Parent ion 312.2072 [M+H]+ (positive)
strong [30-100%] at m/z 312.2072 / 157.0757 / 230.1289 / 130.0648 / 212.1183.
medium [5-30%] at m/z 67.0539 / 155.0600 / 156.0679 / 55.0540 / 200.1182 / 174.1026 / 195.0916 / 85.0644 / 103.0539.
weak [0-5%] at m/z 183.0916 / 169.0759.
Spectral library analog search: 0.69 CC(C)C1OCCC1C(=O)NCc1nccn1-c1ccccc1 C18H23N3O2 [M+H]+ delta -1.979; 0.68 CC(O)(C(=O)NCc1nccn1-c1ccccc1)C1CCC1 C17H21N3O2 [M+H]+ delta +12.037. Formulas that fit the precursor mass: C11H27ClFN7 (-0.4 ppm), C19H25N3O (+0.5 ppm), C9H23F2N9O (+1.8 ppm), C11H29N5O3S (+2.6 ppm), C17H30NO2P (-4.8 ppm); 7 CHNOPSFCl formulas within 5 ppm. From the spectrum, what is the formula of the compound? C19H25N3O. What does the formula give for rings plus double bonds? 9. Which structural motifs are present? secondary amine, benzene ring, imidazole. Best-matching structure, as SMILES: c1ccc(-n2ccnc2)c(CNC2CCOC3(CCCC3)C2)c1. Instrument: Orbitrap ID-X. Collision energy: merged NCE 15/20/30/60.
